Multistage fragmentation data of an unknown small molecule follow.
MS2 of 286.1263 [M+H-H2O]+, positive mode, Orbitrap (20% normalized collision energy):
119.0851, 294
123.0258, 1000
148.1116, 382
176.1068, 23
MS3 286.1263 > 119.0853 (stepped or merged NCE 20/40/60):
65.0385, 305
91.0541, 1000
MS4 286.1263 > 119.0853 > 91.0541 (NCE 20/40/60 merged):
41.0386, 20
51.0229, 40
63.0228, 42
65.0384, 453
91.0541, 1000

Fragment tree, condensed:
C17H20NOS+ -(C8H9NOS)-> C9H11+ -(C2H4)-> C7H7+
1. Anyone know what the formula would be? C17H21NO2S
2. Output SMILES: CCC(C(=O)NCCC(O)c1cccs1)c1ccccc1
